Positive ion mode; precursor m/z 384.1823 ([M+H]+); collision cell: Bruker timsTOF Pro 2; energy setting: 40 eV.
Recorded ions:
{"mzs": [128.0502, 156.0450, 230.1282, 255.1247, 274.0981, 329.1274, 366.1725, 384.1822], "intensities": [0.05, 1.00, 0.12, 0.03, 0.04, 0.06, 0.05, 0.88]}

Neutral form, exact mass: 383.1746
Fragmentation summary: 366.1725 C23H20N5+, 329.1274 C19H15N5O+, 255.1247 C14H15N4O+, 156.0450 C10H6NO+, 128.0502 C9H6N+
Formula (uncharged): C23H21N5O
Candidate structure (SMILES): O=C(Nc1ccc(-c2nnc3n2CCCCC3)cc1)c1cccc2cccnc12
Name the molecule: N-(4-{5H,6H,7H,8H,9H-[1,2,4]triazolo[4,3-a]azepin-3-yl}phenyl)quinoline-8-carboxamide
